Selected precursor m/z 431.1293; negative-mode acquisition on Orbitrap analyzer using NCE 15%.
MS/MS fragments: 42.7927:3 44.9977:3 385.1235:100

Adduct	[M+HCOO]-
Candidate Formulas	C20H20ClFN4O (+0.3 ppm), C18H24F2N2OS2 (+3.3 ppm), C10H21ClF2N10S (-4.4 ppm); 73 CHNOPSFCl formulas within 5 ppm
Formula	C20H20ClFN4O
Fragments	385.1235 C20H19ClFN4O-
Smiles	CC(NC(=O)C1CCN(c2ccc(C#N)cn2)CC1)c1ccc(Cl)c(F)c1
